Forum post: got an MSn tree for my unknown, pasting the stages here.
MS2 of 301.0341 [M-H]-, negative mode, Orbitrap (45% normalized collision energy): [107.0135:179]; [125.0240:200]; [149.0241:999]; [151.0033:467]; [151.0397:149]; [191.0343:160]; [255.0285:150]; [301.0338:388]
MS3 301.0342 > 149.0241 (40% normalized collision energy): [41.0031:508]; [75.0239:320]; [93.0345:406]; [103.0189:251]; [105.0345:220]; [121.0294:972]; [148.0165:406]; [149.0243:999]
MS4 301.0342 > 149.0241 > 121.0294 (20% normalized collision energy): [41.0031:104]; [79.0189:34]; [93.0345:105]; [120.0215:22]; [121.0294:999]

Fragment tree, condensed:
C15H9O7- -(C7H4O4)-> C8H5O3- -(CO)-> C7H5O2-
Formula: C15H10O7
Np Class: Shikimates and Phenylpropanoids / Flavonoids
Smiles: O=C1C(=Cc2cc(O)c(O)c(O)c2)Oc2cc(O)cc(O)c21
Name: Bracteatin
Reported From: Ophiorrhiza bracteata, Ophiorrhiza blumeana
